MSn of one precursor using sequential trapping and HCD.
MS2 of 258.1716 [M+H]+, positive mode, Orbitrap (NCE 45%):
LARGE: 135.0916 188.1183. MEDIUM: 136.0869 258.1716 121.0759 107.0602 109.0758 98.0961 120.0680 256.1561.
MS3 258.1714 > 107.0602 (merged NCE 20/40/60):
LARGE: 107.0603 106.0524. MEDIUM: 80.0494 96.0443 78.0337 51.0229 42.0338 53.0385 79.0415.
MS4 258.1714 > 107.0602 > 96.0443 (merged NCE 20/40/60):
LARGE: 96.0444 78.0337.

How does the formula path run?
C14H20N5+ -(C8H13N3)-> C6H7N2+
FORMULA: C14H19N5
SMILES: N1(c2nc(C)cnc2C)CCC(c2ncc[nH]2)CC1
